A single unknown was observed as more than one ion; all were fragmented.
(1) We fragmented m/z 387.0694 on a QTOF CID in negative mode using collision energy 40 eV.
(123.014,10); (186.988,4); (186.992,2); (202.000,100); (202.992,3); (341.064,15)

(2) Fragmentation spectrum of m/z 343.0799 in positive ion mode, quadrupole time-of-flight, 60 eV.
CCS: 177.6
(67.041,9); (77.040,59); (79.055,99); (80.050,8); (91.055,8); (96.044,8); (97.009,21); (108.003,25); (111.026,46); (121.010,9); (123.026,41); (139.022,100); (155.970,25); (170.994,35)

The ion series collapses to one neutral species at 342.0712 from 387.0694 as [M+HCOO]-, 342.0726 from 343.0799 as [M+H]+.
Formula: C14H18N2O4S2
Fragments: from the [M+HCOO]- precursor, 341.064 C14H17N2O4S2-, 202.000 C7H8NO2S2-
Smiles: CSc1ccc(S(=O)(=O)N2CC3(CC(O)CNC3=O)C2)cc1
Name: 8-hydroxy-2-[4-(methylsulfanyl)benzenesulfonyl]-2,6-diazaspiro[3.5]nonan-5-one
